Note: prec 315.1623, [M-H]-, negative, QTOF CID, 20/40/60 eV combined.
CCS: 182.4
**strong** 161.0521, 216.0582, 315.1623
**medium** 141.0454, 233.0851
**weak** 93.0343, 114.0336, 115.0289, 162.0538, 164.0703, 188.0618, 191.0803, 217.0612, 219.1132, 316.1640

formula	C17H21FN4O
smiles	C1(C)(C)CCCN1C(=O)NCc1ccc(-n2ccnc2)c(F)c1
